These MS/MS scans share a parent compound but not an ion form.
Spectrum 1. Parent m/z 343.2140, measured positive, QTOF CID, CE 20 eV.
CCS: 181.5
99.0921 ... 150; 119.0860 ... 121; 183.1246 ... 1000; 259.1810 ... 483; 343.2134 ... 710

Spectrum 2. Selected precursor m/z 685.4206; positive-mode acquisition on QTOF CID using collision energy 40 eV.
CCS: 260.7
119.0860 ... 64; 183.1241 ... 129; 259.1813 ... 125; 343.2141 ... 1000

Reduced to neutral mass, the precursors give 342.2067 from 343.2140 as [M+H]+, 342.2067 from 685.4206 as [2M+H]+.
- What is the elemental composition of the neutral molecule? C19H26N4O2
- Major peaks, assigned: from the [2M+H]+ precursor, 343.2141 C19H27N4O2+, 259.1813 C16H23N2O+, 183.1241 C8H15N4O+, 119.0860 C9H11+
- Proposed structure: N1(Cc2noc(C)n2)CCN(C(=O)CC(C)(C)c2ccccc2)CC1
